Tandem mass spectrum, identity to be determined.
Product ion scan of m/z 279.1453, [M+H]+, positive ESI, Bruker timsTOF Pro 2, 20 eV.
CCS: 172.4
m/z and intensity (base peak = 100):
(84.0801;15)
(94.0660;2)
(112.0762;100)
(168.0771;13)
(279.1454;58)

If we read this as [M+H]+, the neutral should be 279.1453 - 1.0073 = 278.1380 Da.
The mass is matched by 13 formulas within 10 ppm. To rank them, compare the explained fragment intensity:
C13H18N4O3 +0.5 ppm, 100%
C11H20F2N4S +1.3 ppm, 100%
C8H19ClN8O +3.6 ppm, 100%
C11H23N2O4P -5.5 ppm, 100%
C11H17F3N4O +9.3 ppm, 100%
Equal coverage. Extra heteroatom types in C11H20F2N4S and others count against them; C13H18N4O3 stands (+0.5 ppm, RDBE 7).
Given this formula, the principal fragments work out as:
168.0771 C7H10N3O2+, loss of C6H9NO
112.0762 C6H10NO+, loss of C7H9N3O2
84.0801 C5H10N+, loss of C8H9N3O3; tetrahydropyridinium (piperidine type)
The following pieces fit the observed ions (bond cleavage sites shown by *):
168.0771 *Nc1cnc(OC)c(C(N)=O)c1
112.0762 *C(=O)C1CCNCC1
84.0801 *C1CCNCC1
So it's COc1ncc(NC(=O)C2CCNCC2)cc1C(N)=O, which fits C13H18N4O3.
